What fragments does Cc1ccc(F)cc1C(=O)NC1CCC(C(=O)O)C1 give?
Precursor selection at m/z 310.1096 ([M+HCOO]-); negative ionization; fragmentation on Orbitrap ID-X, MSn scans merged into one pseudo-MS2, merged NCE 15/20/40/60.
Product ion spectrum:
small [0-5%]:
220.1138
medium [5-30%]:
89.0395
large [30-100%]:
41.9983; 109.0457; 111.0451; 152.0514; 264.1033
